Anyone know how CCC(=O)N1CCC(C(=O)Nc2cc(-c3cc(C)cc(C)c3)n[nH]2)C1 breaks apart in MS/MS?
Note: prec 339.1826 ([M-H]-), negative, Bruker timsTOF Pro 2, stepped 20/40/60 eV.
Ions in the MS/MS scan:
mz,intensity
186.1035,62
198.1035,4
212.0825,17
266.1297,5
283.1559,30
339.1827,100
Ion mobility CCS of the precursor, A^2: 208.6
